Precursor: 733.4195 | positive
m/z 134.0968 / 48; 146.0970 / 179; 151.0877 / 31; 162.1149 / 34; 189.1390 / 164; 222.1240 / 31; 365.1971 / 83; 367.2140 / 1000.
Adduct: [2M+H]+
Formula: C21H26N4O2
Precursor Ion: C42H53N8O4+
Groups: amide, tertiary amine, aniline nitrogen, benzene ring
Smiles: CNC(=O)c1cccc(NC(=O)C(C)N2CCN(C)c3ccccc3C2)c1
Name: N-methyl-3-[2-(1-methyl-2,3,4,5-tetrahydro-1H-1,4-benzodiazepin-4-yl)propanamido]benzamide
Instrument: Bruker timsTOF Pro 2
Collision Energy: 40 eV
Ccs: 270.3
